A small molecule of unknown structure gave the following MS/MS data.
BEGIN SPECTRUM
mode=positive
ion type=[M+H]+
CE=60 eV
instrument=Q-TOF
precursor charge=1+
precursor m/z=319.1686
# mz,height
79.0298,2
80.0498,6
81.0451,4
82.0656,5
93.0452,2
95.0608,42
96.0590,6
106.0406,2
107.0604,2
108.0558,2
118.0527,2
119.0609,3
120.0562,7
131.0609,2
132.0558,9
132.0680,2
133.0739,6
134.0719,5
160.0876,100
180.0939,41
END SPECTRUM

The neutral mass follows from [M+H]+ as 319.1686 - 1.0073 = 318.1613 Da.
Taking C15H19FN6O from the 33 candidates at 10 ppm (+2.8 ppm error, RDBE 9).
Explained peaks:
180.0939 C9H11FN3+, loss of C6H9N3O
132.0558 C7H6N3+, loss of C8H14FN3O
95.0608 C5H7N2+, loss of C10H13FN4O
82.0656 C5H8N+, loss of C10H12FN5O
81.0451 C4H5N2+, loss of C11H15FN4O
80.0498 C5H6N+, loss of C10H14FN5O
Substructures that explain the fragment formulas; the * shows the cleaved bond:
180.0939 *CC1CC(F)CN1c1cccnn1
95.0608 *Cc1cnn(C)c1
81.0451 *c1cnn(C)c1
Identified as Cn1cc(CC(=O)NCC2CC(F)CN2c2cccnn2)cn1 (molecular formula C15H19FN6O).
